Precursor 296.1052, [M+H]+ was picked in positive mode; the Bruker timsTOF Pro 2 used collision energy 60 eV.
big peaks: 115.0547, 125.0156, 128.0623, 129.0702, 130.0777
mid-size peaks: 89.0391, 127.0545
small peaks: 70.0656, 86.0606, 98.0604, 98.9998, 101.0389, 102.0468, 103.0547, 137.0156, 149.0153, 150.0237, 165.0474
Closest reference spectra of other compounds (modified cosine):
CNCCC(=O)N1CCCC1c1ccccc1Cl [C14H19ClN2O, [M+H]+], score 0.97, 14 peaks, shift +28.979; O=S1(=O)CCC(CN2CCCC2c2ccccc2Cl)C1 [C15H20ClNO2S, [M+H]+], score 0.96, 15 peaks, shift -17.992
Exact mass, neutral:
295.0975
Provide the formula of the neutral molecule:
C15H18ClNO3
Identify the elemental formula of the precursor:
C15H19ClNO3+
Are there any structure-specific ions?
125.0156 = chlorobenzyl
What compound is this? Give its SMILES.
O=C(O)CCCC(=O)N1CCCC1c1cccc(Cl)c1
